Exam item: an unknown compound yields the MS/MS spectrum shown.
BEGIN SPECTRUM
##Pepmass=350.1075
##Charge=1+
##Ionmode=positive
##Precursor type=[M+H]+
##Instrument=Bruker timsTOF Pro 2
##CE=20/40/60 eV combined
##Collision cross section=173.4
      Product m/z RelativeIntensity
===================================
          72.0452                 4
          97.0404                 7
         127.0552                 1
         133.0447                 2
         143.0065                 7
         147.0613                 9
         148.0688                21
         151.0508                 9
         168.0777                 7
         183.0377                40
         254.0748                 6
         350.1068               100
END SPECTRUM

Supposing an [M+H]+ ion, M works out to 350.1075 - 1.0073 = 349.1002 Da.
Elemental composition C17H17ClFN3O2 (+2.6 ppm, RDBE 10), picked from 84 formulas within 10 ppm.
Fragment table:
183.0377 C10H9ClF+, loss of C7H9N3O2
168.0777 C7H10N3O2+, loss of C10H8ClF
151.0508 C7H7N2O2+, loss of C10H11ClFN
148.0688 C10H9F+, loss of C7H9ClN3O2
147.0613 C10H8F+, loss of C7H10ClN3O2
Fragment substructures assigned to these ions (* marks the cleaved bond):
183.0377 *C1CCCc2c(F)cc(Cl)cc21
168.0777 *NC(=O)CCn1cnccc1=O
151.0508 *C(=O)CCn1cnccc1=O
148.0688 *c1cc(F)c2c(c1)C(*)CCC2
The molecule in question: N-(7-chloro-5-fluoro-1,2,3,4-tetrahydronaphthalen-1-yl)-3-(6-oxo-1,6-dihydropyrimidin-1-yl)propanamide (C17H17ClFN3O2), SMILES c1cc(=O)n(CCC(=O)NC2CCCc3c(F)cc(Cl)cc32)cn1.
